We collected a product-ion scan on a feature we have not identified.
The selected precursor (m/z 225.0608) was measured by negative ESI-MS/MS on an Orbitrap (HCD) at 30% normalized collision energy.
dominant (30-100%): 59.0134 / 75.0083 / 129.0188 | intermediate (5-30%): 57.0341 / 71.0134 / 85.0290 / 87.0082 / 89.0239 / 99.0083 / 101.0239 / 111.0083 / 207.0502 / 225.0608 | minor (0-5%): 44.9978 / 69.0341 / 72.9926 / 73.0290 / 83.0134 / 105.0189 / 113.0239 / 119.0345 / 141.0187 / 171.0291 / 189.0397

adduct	[M-H]-
precursor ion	C7H13O8-
diagnostic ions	59.0134 = acetate or sugar cross-ring ion
formula	C7H14O8
smiles	O=C(O)C(O)C(O)C(O)C(O)C(O)CO
name	Glucoheptonic acid
